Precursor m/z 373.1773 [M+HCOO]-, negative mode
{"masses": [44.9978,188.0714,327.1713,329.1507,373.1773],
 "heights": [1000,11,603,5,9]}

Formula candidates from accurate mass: C12H24N8OS (-0.9 ppm), C19H24N2O3 (+1.2 ppm), C17H26F2N2S (+1.9 ppm); 19 CHNOPSFCl formulas within 5 ppm
Proposed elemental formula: C19H24N2O3
Structure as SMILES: COC(=O)c1cn(CC(=O)NC2CCCCCC2)c2ccccc12
MS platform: Orbitrap ID-X
CE: NCE 15%
